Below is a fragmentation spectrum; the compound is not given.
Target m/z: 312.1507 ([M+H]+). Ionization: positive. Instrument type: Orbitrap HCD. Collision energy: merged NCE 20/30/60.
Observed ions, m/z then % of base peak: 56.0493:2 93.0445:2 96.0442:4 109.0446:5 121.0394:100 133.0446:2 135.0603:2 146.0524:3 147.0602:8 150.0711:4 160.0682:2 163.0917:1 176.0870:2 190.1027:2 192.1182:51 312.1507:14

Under [M+H]+, neutral M equals 312.1507 - 1.0073 = 311.1434 Da.
A 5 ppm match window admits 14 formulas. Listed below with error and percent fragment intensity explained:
C18H18FN3O +0.1 ppm, 100%
C8H16F3N9O +1.4 ppm, 45%
C15H19F2N3O2 -3.6 ppm, 100%
The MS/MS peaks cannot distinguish C18H18FN3O from C15H19F2N3O2. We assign C18H18FN3O (+0.1 ppm error, RDBE 11).
With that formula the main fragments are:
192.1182 C12H15FN+, loss of C6H4N2O
147.0602 C10H8F+, loss of C8H11N3O
121.0394 C6H5N2O+, loss of C12H14FN
109.0446 C7H6F+, loss of C11H13N3O; fluorobenzyl
96.0442 C5H6NO+, loss of C13H13FN2
Structural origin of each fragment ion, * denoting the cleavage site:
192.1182 *N1CCC(=Cc2ccccc2F)CC1
121.0394 *C(=O)Nc1ccncc1
Annotation: O=C(Nc1ccncc1)N1CCC(=Cc2ccccc2F)CC1, C18H18FN3O
